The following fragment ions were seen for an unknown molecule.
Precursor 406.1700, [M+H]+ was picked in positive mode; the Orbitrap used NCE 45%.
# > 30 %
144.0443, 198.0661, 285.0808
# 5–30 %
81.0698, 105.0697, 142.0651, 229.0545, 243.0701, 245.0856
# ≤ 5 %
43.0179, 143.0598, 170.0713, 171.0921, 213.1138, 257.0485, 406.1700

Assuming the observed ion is [M+H]+, M is 406.1700 - 1.0073 = 405.1627 Da.
Within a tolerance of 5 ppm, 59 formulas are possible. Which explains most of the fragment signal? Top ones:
C22H23N5OS +1.0 ppm, 100%
C19H24FN5O2S -1.9 ppm, 100%
C21H25ClFN3O2 +2.0 ppm, 100%
Tie-break: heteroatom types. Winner C22H23N5OS (+1.0 ppm, RDBE 14); runner-up C19H24FN5O2S needs more element kinds.
Taking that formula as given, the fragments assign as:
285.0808 C14H13N4OS+, loss of C8H11N
257.0485 C12H9N4OS+, loss of C10H15N
245.0856 C12H13N4S+, loss of C10H11NO
243.0701 C12H11N4S+, loss of C10H13NO
229.0545 C11H9N4S+, loss of C11H15NO
142.0651 C10H8N+, loss of C12H16N4OS
105.0697 C8H9+, loss of C14H15N5OS
Likely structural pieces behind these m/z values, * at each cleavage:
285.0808 *C(=O)CSc1nnc(-c2c[nH]c3ccccc23)n1CC
257.0485 *C(=O)CSc1nnc(-c2c[nH]c3ccccc23)n1*
245.0856 *Sc1nnc(-c2c[nH]c3ccccc23)n1CC
243.0701 *Sc1nnc(-c2c[nH]c3ccccc23)n1CC
Verdict: c1cccc(CCNC(=O)CSc2nnc(-c3c[nH]c4ccccc34)n2CC)c1 (formula C22H23N5OS).
